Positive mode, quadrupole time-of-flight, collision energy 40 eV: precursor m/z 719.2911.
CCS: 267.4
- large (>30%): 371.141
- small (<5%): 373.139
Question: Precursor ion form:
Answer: [2M+Na]+
Question: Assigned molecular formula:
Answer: C18H24N2O3S
